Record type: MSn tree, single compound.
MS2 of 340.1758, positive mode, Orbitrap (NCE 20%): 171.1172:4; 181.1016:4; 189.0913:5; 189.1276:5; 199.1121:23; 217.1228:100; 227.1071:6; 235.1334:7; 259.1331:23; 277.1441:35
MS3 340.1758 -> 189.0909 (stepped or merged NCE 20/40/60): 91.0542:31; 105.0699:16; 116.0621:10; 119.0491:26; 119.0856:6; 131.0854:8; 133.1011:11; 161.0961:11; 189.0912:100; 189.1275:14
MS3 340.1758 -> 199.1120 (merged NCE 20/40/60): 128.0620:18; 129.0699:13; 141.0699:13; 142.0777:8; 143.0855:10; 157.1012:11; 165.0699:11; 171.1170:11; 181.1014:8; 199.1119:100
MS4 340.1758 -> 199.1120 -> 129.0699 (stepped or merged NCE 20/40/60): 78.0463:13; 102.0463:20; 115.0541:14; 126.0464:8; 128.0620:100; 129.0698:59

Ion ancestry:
C17H26NO6+ -(C5H13NO4)-> C12H13O2+
C17H26NO6+ -(C3H11NO5)-> C14H15O+ -(C4H6O)-> C10H9+
Adduct: [M+NH4]+
Formula: C17H22O6
Class: Terpene lactones
Smiles: C=C1CCC2C(OC(=O)C2(O)COC(C)=O)C2C(=C)C(O)CC12
Name: Solstitialin A 13-acetate
Main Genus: Centaurea
